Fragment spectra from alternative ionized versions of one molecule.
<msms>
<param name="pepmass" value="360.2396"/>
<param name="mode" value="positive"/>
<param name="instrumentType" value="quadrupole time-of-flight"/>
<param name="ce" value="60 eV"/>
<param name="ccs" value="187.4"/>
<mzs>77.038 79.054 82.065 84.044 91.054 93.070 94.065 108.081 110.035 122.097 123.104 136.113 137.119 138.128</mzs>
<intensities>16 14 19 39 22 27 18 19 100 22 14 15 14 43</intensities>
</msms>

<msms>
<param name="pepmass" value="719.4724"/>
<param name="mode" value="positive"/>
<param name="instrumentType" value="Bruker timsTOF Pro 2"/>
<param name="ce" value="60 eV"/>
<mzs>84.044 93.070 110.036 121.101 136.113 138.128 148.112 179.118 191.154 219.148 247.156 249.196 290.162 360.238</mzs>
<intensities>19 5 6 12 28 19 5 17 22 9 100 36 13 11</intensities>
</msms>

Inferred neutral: 359.2323 from 360.2396 as [M+H]+; 359.2326 from 719.4724 as [2M+H]+
FORMULA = C19H29N5O2
FRAGMENTS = from the [M+H]+ precursor, 138.128 C9H16N+; 110.035 C4H4N3O+; 93.070 C7H9+; 91.054 C7H7+; 84.044 C4H6NO+
SMILES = Cc1n[nH]nc1C(=O)N1CCCC2C(NC(=O)CC3(C)CC3)C(C)(C)C21
